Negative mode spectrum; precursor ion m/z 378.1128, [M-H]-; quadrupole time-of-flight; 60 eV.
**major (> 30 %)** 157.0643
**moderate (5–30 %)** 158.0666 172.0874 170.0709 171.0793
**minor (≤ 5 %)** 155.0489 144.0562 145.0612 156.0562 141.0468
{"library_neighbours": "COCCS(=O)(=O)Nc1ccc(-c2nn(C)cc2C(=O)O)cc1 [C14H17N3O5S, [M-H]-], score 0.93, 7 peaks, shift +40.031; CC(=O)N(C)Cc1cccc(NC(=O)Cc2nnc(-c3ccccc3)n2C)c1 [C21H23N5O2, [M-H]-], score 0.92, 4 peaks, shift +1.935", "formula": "C17H21N3O5S", "fragments": "172.0874 C10H10N3-, 170.0709 C10H8N3-", "name": "1-methyl-3-{4-[(oxan-2-yl)methanesulfonamido]phenyl}-1H-pyrazole-4-carboxylic acid", "smiles": "Cn1cc(C(=O)O)c(-c2ccc(NS(=O)(=O)CC3CCCCO3)cc2)n1"}
